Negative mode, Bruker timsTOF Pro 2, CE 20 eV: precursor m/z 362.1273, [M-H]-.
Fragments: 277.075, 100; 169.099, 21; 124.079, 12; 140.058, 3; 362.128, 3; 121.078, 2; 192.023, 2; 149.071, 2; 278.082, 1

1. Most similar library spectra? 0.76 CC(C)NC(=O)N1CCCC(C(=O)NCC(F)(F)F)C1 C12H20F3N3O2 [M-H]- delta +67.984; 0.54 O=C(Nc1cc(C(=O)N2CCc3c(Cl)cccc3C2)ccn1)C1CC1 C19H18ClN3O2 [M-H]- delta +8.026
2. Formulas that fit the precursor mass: C18H22ClN3O3 (-1.1 ppm), C12H23F2NO9 (+1.3 ppm), C11H19ClFN9O2 (+3.2 ppm), C16H21N5O3S (-5.3 ppm), C11H16F3N9O2 (-9.2 ppm); 87 CHNOPSFCl formulas within 10 ppm
3. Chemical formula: C18H22ClN3O3
4. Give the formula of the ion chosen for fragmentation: C18H21ClN3O3-
5. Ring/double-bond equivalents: 9
6. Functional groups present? amide, benzene ring, aryl chloride
7. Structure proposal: CCN(CC(=O)NC(C)C)C(=O)c1c(-c2ccccc2Cl)noc1C
8. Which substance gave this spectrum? 2-{1-[3-(2-chlorophenyl)-5-methyl-1,2-oxazol-4-yl]-N-ethylformamido}-N-(propan-2-yl)acetamide
